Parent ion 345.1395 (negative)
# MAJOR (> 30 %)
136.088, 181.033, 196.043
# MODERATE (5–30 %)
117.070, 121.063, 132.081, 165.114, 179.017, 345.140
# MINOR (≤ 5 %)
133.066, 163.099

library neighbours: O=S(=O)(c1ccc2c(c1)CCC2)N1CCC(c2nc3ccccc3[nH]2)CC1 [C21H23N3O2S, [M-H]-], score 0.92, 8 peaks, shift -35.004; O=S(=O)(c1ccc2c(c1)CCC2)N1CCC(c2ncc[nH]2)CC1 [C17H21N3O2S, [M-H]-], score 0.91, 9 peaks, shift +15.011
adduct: [M-H]-
candidate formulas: C25H18N2 (-0.6 ppm), C17H22N4O2S (+1.2 ppm), C20H24FO2P (-8.7 ppm); 69 CHNOPSFCl formulas within 10 ppm
formula: C17H22N4O2S
precursor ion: C17H21N4O2S-
fragments: 196.043 C9H10NO2S-; 181.033 C9H9O2S-; 165.114 C8H13N4-; 136.088 C7H10N3-; 117.070 C9H9-
smiles: Cc1nc(C2CCN(S(=O)(=O)c3ccc4c(c3)CCC4)CC2)n[nH]1
instrument: Bruker timsTOF Pro 2
collision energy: 40 eV
ccs: 178.8
